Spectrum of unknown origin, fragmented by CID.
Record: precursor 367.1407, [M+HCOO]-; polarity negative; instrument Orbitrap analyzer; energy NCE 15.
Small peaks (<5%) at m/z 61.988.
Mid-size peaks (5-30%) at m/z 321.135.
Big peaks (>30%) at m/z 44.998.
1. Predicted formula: C18H18N4O2
2. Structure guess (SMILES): COc1ccc(C(=O)NCc2cncc(-c3cnn(C)c3)c2)cc1
